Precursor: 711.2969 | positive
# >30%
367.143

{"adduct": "[2M+Na]+", "neutral_mass": "344.1536", "formula": "C19H21FN2O3", "fragments": "367.143 C19H21FN2NaO3+", "instrument": "Bruker timsTOF Pro 2", "collision_energy": "40 eV", "ccs": "264.1"}
